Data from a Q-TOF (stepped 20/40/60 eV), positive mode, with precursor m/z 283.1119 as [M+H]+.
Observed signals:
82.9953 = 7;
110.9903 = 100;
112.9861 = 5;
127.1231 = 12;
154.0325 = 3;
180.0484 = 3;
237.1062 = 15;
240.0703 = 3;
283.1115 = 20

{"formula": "C13H18N2O3S", "smiles": "CCC(C(=O)O)N1CCN(C(=O)c2cccs2)CC1"}
